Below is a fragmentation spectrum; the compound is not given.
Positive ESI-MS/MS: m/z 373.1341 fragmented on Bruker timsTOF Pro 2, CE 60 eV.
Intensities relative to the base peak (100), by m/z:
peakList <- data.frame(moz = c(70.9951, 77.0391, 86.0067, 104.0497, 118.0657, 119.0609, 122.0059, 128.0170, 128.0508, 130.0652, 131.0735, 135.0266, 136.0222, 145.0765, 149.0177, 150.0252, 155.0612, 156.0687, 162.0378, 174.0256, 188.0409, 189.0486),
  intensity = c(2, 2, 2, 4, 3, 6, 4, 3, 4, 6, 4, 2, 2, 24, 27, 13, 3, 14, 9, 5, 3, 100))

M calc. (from [M+H]+): 373.1341 - 1.0073 = 372.1268 Da
For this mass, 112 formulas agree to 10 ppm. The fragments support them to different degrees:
C15H21FN4O4S +0.2 ppm, 100%
C16H25N2O4PS -1.2 ppm, 100%
C11H20N10OS2 +1.4 ppm, 98%
C18H20N4O3S +3.3 ppm, 98%
Coverage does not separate C18H20N4O3S from C15H21FN4O4S; the formula is C18H20N4O3S (+3.3 ppm, RDBE 11).
Here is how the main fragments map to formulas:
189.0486 C10H9N2S+, loss of C8H12N2O3
188.0409 C10H8N2S+, loss of C8H13N2O3
174.0256 C9H6N2S+, loss of C9H15N2O3
119.0609 C7H7N2+, loss of C11H14N2O3S
104.0497 C7H6N+, loss of C11H15N3O3S
Fragment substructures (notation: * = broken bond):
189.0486 *Cc1csc(N(*)c2ccccc2)n1
188.0409 *Cc1csc(N(*)c2ccccc2)n1
174.0256 *c1csc(N(*)c2ccccc2)n1
Spectrum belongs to N-{4-[(3-tert-butyl-5-oxo-4,5-dihydro-1,2,4-oxadiazol-4-yl)methyl]-1,3-thiazol-2-yl}-N-phenylacetamide (C18H20N4O3S); structure given as c1(Cn2c(C(C)(C)C)noc2=O)csc(N(C(C)=O)c2ccccc2)n1.
